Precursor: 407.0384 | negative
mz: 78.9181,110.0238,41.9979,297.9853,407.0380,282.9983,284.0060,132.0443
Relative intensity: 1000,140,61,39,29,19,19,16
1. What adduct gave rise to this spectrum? [M-H]-
2. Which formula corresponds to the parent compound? C21H17BrN2O2
3. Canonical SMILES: O=C(NCC(c1ccc(Br)cc1)c1c[nH]c2ccccc12)c1ccco1
4. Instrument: Orbitrap ID-X
5. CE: NCE 30%
